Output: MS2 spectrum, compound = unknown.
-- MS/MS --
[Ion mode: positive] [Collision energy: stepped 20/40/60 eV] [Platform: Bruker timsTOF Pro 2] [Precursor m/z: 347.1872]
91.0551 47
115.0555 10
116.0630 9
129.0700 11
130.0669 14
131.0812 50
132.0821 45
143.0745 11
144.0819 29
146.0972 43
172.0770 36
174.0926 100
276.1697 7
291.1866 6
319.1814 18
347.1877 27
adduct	[M+H]+
formula	C21H22N4O
smiles	Cc1cccc(-n2nnc(C(=O)N3CCc4ccccc4C3C)c2C)c1
